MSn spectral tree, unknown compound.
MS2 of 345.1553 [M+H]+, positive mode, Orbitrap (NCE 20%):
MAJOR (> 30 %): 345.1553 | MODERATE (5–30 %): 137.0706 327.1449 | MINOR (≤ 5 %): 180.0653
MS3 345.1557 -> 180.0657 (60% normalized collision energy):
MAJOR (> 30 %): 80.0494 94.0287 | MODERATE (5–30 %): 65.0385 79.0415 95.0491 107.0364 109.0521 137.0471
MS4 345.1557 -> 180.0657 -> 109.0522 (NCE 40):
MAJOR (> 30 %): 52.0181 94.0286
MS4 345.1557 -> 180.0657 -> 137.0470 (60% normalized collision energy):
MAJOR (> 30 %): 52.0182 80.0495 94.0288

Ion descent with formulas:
C17H21N4O4+ -(C8H11N3O)-> C9H10NO3+ -(C3H3O2)-> C6H7NO+
C17H21N4O4+ -(C8H11N3O)-> C9H10NO3+ -(C2H3O)-> C7H7NO2+
Formula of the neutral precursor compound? C17H20N4O4
Tentative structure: COc1cc(NC(=O)c2cc(N3CCOCC3)ncn2)cc(OC)c1
